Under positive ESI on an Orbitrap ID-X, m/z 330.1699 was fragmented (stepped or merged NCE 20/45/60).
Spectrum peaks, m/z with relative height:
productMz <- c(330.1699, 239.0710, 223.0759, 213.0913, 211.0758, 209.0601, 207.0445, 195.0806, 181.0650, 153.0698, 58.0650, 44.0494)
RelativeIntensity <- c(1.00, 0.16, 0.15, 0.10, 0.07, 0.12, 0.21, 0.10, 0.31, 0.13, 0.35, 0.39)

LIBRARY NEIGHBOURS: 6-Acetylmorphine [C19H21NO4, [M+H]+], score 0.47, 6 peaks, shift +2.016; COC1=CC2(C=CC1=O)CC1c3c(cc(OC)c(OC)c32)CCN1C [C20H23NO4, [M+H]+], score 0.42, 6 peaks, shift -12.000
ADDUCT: [M+H]+
NEUTRAL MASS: 329.1627
CANDIDATE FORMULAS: C19H23NO4 (-0.3 ppm), C17H25F2NOS (+0.4 ppm), C13H24N5O3P (+2.9 ppm), C16H24FNO5 (-3.7 ppm); 19 CHNOPSFCl formulas within 5 ppm
FORMULA: C19H23NO4
PRECURSOR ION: C19H24NO4+
RDBE: 9
CLASS: Alkaloids and derivatives / Morphinans
SMILES: COC1=CC2C3Cc4ccc(OC)c(O)c4C2(CCN3C)CC1=O
NAME: Sinomenine
MAIN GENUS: Sinomenium
